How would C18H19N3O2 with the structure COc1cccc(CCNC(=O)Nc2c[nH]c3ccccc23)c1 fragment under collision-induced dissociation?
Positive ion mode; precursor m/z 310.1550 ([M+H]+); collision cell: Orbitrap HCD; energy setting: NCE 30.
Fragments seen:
133.0757:999 135.0802:420 152.1068:85 132.0679:24 106.0648:20
